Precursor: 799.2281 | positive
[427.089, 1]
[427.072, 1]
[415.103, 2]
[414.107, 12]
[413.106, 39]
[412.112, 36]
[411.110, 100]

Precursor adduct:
[2M+Na]+
Which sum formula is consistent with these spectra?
C20H21ClN2O4
How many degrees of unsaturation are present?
11
Instrument:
Bruker timsTOF Pro 2
Collision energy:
40 eV
Collision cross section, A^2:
276.4
